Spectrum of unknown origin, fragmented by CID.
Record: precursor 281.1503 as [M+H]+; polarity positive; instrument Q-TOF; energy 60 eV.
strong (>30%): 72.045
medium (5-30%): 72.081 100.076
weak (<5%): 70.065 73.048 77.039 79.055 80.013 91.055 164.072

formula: C14H20N2O4
smiles: C(=O)(CCOC(=O)c1noc2c1CCCCC2)N(C)C
